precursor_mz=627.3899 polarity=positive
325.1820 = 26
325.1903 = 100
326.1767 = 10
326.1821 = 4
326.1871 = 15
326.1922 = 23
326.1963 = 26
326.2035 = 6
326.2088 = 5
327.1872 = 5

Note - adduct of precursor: [2M+Na]+. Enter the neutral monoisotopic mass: 302.1994. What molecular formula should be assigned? C18H26N2O2. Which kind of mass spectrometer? Bruker timsTOF Pro 2. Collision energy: 20 eV.
